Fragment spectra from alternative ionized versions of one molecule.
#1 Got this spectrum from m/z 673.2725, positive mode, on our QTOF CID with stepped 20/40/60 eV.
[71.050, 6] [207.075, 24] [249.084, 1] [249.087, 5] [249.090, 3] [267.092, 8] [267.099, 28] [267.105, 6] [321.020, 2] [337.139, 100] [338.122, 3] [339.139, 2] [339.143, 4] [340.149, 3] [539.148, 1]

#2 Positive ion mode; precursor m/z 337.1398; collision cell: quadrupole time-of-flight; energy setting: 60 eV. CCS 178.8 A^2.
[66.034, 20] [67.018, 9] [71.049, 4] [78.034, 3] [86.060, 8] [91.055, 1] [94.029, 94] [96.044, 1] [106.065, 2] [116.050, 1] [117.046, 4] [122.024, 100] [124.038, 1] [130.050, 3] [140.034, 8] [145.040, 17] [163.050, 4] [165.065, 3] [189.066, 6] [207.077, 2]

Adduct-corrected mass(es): 336.1326 from 673.2725 as [2M+H]+, 336.1325 from 337.1398 as [M+H]+.
Which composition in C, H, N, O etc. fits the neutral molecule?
C16H20N2O6
Assigned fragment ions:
from the [M+H]+ precursor, 145.040 C8H5N2O+; 122.024 C6H4NO2+; 94.029 C5H4NO+; 67.018 C4H3O+; 66.034 C4H4N+
Structure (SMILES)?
O=C(O)CC1COCCN1C(=O)c1ccnc(OC2CCOC2)c1
Which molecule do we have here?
2-{4-[2-(oxolan-3-yloxy)pyridine-4-carbonyl]morpholin-3-yl}acetic acid
